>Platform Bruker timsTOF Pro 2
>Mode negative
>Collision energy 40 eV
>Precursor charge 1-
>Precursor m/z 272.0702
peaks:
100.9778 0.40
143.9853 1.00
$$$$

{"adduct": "[M-H]-", "formula": "C12H16ClNO4", "fragments": "143.9853 C5H3ClNO2-", "smiles": "CCC(CC)(CC(=O)O)NC(=O)c1ccc(Cl)o1"}
